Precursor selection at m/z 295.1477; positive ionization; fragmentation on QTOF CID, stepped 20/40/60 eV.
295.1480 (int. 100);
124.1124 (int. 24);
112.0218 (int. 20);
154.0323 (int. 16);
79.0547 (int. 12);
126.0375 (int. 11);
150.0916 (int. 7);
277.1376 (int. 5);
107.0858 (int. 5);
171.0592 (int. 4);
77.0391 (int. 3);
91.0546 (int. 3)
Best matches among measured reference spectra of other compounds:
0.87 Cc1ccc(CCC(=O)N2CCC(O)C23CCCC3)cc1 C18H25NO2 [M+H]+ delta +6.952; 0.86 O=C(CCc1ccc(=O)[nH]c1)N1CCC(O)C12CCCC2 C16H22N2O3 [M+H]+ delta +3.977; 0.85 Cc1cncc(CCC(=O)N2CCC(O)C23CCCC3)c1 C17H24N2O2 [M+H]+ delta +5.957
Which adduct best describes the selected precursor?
[M+H]+
Computed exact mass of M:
294.1402
Formula:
C15H22N2O2S
Assign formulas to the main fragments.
154.0323 C7H8NOS+, 124.1124 C8H14N+, 112.0218 C5H6NS+
What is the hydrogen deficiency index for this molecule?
6
Write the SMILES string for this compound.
Cc1ncsc1CCC(=O)N1CCC(O)C12CCCC2
Title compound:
1-{4-hydroxy-1-azaspiro[4.4]nonan-1-yl}-3-(4-methyl-1,3-thiazol-5-yl)propan-1-one
